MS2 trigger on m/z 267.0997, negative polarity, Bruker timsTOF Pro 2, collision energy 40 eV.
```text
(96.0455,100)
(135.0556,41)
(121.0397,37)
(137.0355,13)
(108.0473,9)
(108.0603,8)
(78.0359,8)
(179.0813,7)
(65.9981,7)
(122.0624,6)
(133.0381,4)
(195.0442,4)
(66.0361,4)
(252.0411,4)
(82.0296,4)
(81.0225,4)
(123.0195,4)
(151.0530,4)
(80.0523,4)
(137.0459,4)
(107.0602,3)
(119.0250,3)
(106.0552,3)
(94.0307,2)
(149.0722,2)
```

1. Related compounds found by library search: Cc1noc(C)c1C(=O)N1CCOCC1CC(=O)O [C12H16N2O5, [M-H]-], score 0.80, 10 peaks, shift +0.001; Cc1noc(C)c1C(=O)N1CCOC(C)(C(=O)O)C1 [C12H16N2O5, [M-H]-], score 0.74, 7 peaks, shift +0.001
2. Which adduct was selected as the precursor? [M-H]-
3. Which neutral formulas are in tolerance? C13H20N2S2 (+0.7 ppm), C12H16N2O5 (+3.9 ppm), C11H17N4O2P (-7.2 ppm); 23 CHNOPSFCl formulas within 10 ppm
4. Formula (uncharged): C12H16N2O5
5. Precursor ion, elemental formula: C12H15N2O5-
6. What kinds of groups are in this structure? carboxylic acid, amide, morpholine
7. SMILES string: Cc1noc(C)c1C(=O)N1CC(C)OC(C(=O)O)C1
8. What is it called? rac-(2R,6R)-4-(3,5-dimethyl-1,2-oxazole-4-carbonyl)-6-methylmorpholine-2-carboxylic acid
